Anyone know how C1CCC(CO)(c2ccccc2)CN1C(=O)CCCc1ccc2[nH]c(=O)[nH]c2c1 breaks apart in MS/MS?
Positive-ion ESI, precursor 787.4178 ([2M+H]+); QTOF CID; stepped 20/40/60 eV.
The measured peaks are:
large [>30%]: [394.2119 [C23H28N3O3+]]
medium [5-30%]: [174.1287 [C12H16N+]	192.1383 [C12H18NO+]	203.0827 [C11H11N2O2+]]
small [<5%]: [376.2028 [C23H26N3O2+]]
CCS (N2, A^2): 260.4
